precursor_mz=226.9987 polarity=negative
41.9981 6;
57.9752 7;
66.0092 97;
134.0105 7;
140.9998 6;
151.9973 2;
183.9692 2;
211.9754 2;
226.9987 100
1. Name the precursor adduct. [M-H]-
2. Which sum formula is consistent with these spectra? C5H4N6O3S
3. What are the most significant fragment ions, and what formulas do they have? 134.0105 C4N5O-, 41.9981 CNO-
4. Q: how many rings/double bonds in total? 7
5. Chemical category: Organosulfur compounds > Thioethers > Aryl thioethers
6. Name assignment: Riamilovir
7. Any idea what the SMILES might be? CSc1nc2nnc([N+](=O)[O-])c(=O)n2[nH]1
8. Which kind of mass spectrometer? Orbitrap ID-X
9. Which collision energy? stepped or merged NCE 20/30/60
